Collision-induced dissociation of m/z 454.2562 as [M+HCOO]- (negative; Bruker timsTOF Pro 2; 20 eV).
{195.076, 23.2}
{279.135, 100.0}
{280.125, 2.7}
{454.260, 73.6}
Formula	C21H35N3O5
Fragments	279.135 C14H19N2O4-
Smiles	CN(C)C(=O)C1CN(C(=O)CC2(O)CCCC2)CCN1C(=O)CC1(O)CCCC1
